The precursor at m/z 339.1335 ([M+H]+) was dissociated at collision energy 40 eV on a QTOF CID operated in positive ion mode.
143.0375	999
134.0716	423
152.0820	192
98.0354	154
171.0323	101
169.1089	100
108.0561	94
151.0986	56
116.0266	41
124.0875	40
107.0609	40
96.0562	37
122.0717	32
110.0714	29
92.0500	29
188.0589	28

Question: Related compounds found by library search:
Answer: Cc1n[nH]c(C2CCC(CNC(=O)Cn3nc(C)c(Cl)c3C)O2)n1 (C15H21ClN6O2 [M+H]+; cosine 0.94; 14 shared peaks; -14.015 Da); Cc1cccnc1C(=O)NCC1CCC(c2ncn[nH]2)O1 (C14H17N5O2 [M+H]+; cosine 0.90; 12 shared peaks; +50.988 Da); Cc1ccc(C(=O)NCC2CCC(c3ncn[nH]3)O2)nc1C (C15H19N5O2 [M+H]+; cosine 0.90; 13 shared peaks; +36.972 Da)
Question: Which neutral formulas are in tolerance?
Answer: C14H19ClN6O2 (+1.2 ppm), C16H25ClF2OS (-6.1 ppm), C11H19FN4O7 (+7.2 ppm), C17H15FN6O (-8.6 ppm); 71 CHNOPSFCl formulas within 10 ppm
Question: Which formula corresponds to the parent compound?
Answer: C14H19ClN6O2
Question: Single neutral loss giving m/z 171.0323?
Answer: C7H12N4O
Question: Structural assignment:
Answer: Cc1nn(CC(=O)NCC2CCC(c3ncn[nH]3)O2)c(C)c1Cl
